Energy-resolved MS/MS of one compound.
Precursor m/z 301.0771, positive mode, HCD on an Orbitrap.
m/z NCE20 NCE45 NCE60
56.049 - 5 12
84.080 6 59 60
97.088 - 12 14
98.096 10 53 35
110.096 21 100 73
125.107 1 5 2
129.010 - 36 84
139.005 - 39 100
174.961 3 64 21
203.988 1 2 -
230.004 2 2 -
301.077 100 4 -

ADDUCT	[M+H]+
FORMULA	C13H17ClN2O2S
SMILES	C1CCN(C2CN(S(=O)(=O)c3cccc(Cl)c3)C2)C1
